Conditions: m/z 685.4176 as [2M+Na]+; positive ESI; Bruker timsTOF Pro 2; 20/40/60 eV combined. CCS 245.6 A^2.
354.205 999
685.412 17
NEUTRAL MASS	331.2147
FORMULA	C20H29NO3
FRAGMENTS	354.205 C20H29NNaO3+
